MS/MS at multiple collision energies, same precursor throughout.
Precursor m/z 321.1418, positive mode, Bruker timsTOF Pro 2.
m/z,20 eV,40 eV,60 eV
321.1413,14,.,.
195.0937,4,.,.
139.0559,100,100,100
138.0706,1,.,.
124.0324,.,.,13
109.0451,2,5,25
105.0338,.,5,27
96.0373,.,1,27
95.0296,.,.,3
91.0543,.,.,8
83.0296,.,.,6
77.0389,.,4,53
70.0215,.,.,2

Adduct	[M+H]+
Formula	C17H18F2N2O2
Name	3-[(3-fluoro-4-methoxyphenyl)methyl]-1-[(4-fluorophenyl)methyl]-3-methylurea
Smiles	COc1ccc(CN(C)C(=O)NCc2ccc(F)cc2)cc1F
